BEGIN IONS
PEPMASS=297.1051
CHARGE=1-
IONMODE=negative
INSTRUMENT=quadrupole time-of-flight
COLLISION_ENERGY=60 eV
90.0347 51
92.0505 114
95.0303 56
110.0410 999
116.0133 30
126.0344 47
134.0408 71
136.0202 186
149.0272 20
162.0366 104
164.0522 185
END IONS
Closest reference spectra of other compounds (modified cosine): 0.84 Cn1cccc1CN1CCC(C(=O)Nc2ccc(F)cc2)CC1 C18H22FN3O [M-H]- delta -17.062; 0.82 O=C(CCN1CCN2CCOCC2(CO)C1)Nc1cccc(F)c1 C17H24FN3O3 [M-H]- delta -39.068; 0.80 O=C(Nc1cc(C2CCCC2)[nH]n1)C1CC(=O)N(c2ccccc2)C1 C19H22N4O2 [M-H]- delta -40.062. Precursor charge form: [M-H]-. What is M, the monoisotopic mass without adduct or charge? 298.1118. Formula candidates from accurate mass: C12H18F4N2S (-1.0 ppm), C17H15FN2O2 (+2.1 ppm), C14H19ClF4 (+4.1 ppm); 35 CHNOPSFCl formulas within 10 ppm. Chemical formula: C17H15FN2O2. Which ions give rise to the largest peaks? 164.0522 C9H7FNO-, 162.0366 C9H5FNO-, 136.0202 C7H3FNO-, 110.0410 C6H5FN-, 92.0505 C6H6N-. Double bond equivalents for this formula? 11. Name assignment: N-(4-fluorophenyl)-5-oxo-1-phenylpyrrolidine-3-carboxamide. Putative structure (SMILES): O=C(Nc1ccc(F)cc1)C1CC(=O)N(c2ccccc2)C1.
